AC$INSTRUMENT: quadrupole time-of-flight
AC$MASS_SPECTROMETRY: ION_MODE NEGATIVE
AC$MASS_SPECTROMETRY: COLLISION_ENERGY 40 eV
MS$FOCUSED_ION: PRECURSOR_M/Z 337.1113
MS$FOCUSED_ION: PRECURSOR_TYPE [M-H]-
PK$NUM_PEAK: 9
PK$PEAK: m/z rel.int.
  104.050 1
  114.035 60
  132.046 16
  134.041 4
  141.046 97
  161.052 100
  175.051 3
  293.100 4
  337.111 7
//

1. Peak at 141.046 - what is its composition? C9H5N2-
2. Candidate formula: C18H15FN4O2
3. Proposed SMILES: NC(=O)Cc1ccc(NC(=O)c2ccc(-n3cccn3)c(F)c2)cc1
4. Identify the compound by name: N-[4-(carbamoylmethyl)phenyl]-3-fluoro-4-(1H-pyrazol-1-yl)benzamide
